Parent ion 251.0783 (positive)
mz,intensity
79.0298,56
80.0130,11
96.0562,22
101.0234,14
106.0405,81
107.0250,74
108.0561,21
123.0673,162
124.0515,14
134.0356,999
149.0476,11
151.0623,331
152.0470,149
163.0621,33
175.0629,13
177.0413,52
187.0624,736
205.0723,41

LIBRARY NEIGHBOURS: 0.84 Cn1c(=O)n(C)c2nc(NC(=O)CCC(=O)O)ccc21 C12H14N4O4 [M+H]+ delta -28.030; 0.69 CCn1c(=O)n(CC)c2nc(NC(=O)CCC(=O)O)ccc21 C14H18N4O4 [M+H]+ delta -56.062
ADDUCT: [M+H]+
CANDIDATE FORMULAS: C10H10N4O4 (+3.3 ppm), C10H18O3S2 (+5.1 ppm), C11H11FN4S (+8.7 ppm); 20 CHNOPSFCl formulas within 10 ppm
FORMULA: C10H10N4O4
FRAGMENTS: 187.0624 C9H7N4O+, 151.0623 C6H7N4O+, 134.0356 C6H4N3O+
GROUPS: carboxylic acid, amide, pyridine, imidazole
SMILES: O=C(O)CCC(=O)Nc1ccc2[nH]c(=O)[nH]c2n1
INSTRUMENT: Bruker timsTOF Pro 2
COLLISION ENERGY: 40 eV
